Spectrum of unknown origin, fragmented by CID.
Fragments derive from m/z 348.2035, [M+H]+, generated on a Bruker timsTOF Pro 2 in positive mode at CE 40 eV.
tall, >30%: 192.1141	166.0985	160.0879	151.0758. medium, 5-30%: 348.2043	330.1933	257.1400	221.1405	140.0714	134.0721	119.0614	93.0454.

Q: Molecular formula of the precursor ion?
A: C17H26N5O3+
Q: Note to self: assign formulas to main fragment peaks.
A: 192.1141 C10H14N3O+; 166.0985 C8H12N3O+; 160.0879 C9H10N3+
Q: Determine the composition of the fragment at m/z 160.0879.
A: C9H10N3+
Q: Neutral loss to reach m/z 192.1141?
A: C7H12N2O2
Q: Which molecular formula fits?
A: C17H25N5O3
Q: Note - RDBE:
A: 8
Q: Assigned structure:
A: COCc1nc(C)cc(N2CC(N3CC(C(=O)N(C)C)CC3=O)C2)n1
